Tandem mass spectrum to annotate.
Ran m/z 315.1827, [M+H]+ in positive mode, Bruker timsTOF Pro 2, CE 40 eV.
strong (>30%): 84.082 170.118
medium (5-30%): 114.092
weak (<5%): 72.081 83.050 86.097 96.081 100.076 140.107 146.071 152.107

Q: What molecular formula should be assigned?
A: C17H22N4O2
Q: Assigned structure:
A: CC1CN(Cc2ncnn2-c2ccccc2)CC2(CCOC2)O1
